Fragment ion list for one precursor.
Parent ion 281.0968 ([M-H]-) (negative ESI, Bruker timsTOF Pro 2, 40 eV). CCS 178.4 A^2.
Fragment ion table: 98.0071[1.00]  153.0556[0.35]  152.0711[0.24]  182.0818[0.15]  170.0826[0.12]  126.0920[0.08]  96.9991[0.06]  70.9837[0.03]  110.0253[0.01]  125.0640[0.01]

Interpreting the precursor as [M-H]- gives M = 281.0968 + 1.0073, i.e. 282.1041 Da.
Accurate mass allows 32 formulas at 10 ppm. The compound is C13H18N2O3S (+0.9 ppm, 6 rings plus double bonds).
With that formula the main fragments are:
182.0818 C9H12NO3-, loss of C4H5NS
170.0826 C8H12NO3-, loss of C5H5NS
153.0556 C8H9O3-, loss of C5H8N2S
152.0711 C8H10NO2-, loss of C5H7NOS
98.0071 C4H4NS-, loss of C9H13NO3
Substructure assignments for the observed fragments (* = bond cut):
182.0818 *CNC(=O)C1CCC(C(=O)O)CC1
170.0826 *NC(=O)C1CCC(C(=O)O)CC1
153.0556 *C(=O)C1CCC(C(=O)O)CC1
152.0711 *NC(=O)C1CCC(C(*)=O)CC1
These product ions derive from O=C(O)C1CCC(C(=O)NCCc2nccs2)CC1, molecular formula C13H18N2O3S.
